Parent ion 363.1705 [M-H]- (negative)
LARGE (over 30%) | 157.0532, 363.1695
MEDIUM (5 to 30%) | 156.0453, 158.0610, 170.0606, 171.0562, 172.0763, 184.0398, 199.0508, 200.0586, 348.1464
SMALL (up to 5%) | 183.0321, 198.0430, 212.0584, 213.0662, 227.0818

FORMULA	C22H24N2O3
FRAGMENTS	348.1464 C21H20N2O3-, 200.0586 C11H8N2O2-, 199.0508 C11H7N2O2-, 184.0398 C11H6NO2-, 171.0562 C10H7N2O-, 158.0610 C10H8NO-, 157.0532 C10H7NO-, 156.0453 C10H6NO-
NEUTRAL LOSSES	CH3 (a methyl radical) to 348.1464
RDBE	12
SMILES	CCOc1ccccc1CCNC(=O)C=Cc1c[nH]c2c(OC)cccc12
INSTRUMENT	Orbitrap ID-X, MSn scans merged into one pseudo-MS2
COLLISION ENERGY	NCE 20/40/45/60 merged
